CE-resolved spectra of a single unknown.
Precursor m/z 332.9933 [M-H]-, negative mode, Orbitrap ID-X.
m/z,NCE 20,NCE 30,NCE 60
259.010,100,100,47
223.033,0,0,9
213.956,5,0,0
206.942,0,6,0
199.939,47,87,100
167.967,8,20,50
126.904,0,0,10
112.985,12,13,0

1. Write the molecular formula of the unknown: C15H11ClN2OS2
2. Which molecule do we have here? 2-[(5-chloro-1,3-benzothiazol-2-yl)sulfanyl]-N-phenylacetamide
3. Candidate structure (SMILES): O=C(CSc1nc2cc(Cl)ccc2s1)Nc1ccccc1
